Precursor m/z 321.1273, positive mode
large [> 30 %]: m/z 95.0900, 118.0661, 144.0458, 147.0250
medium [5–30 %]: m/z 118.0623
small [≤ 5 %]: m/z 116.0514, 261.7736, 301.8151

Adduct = [M+H]+
Neutral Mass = 320.1195
Candidate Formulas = C16H20N2O3S (+1.7 ppm), C9H14F6N6 (+5.0 ppm), C18H21ClO3 (+6.6 ppm); 55 CHNOPSFCl formulas within 10 ppm
Formula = C16H20N2O3S
Fragments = 144.0458 C9H6NO+, 118.0661 C8H8N+, 116.0514 C5H10NS+
Smiles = C1(CCNC(=O)c2cc3ccccc3[nH]2)CCS(=O)(=O)CC1
Name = N-[2-(1,1-dioxo-1lambda6-thian-4-yl)ethyl]-1H-indole-2-carboxamide
Instrument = Bruker timsTOF Pro 2
Collision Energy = 20 eV
Ccs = 170.9
